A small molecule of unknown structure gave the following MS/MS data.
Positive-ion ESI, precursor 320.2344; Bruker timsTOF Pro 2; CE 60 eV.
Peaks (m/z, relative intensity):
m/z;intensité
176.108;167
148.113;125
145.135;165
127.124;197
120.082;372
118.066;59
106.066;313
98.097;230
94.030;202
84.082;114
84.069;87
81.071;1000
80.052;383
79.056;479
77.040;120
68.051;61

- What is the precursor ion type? [M+H]+
- Base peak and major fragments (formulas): 81.071 C6H9+; 80.052 C5H6N+; 79.056 C6H7+
- Single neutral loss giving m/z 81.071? C12H21N3O2
- Determine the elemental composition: C18H29N3O2
- Top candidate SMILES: CC(O)CN1CCN(C(=O)C2CCC(n3cccc3)CC2)CC1
